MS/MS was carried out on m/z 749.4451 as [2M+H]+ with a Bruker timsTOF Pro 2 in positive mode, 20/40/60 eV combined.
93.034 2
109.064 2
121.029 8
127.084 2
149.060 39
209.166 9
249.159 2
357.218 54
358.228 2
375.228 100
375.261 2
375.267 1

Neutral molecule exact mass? 374.2206
Q: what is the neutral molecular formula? C21H30N2O4
Determine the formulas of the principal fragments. 375.228 C21H31N2O4+, 357.218 C21H29N2O3+, 209.166 C12H21N2O+, 149.060 C9H9O2+, 121.029 C7H5O2+
Which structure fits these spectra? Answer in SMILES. CCOc1ccc(C(=O)N2CCC(NC(=O)CC3(O)CCCC3)CC2)cc1
Library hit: N-[1-(4-ethoxybenzoyl)piperidin-4-yl]-2-(1-hydroxycyclopentyl)acetamide
